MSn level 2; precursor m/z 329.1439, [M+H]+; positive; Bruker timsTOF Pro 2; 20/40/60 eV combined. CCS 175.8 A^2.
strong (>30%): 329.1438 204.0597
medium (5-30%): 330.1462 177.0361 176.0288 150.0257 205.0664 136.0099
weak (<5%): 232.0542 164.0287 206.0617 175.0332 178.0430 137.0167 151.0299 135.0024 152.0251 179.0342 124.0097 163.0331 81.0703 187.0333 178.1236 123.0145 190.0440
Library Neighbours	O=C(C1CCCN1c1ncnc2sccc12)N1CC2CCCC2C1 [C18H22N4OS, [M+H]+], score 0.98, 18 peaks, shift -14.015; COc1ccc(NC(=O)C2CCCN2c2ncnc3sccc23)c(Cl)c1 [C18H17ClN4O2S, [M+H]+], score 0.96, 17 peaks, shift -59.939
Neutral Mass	328.1358
Formula	C17H20N4OS
Fragments	232.0542 C11H10N3OS+; 204.0597 C10H10N3S+; 176.0288 C8H6N3S+; 175.0332 C9H7N2S+; 164.0287 C7H6N3S+; 136.0099 C6H4N2S+
Name	2-(1-{thieno[2,3-d]pyrimidin-4-yl}pyrrolidine-2-carbonyl)-2-azabicyclo[2.2.1]heptane
Smiles	O=C(C1CCCN1c1ncnc2sccc12)N1CC2CCC1C2
